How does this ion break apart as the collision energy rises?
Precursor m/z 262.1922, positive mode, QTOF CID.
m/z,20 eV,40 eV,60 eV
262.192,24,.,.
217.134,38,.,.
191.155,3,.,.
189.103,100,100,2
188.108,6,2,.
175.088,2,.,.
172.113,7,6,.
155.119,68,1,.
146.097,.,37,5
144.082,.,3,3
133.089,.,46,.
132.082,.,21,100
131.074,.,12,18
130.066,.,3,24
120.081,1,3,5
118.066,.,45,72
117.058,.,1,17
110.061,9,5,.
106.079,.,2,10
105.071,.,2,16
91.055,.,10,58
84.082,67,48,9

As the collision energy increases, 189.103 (C11H13N2O+) gives way to 132.082 (C9H10N+) as the dominant ion.
Question: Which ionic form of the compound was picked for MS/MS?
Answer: [M+H]+
Question: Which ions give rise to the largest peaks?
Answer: 217.134 C13H17N2O+, 189.103 C11H13N2O+, 155.119 C8H15N2O+, 146.097 C10H12N+, 133.089 C9H11N+, 132.082 C9H10N+, 131.074 C9H9N+, 130.066 C9H8N+
Question: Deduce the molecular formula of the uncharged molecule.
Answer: C15H23N3O
Question: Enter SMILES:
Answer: CCNC(=O)N1CCC(Nc2ccc(C)cc2)CC1
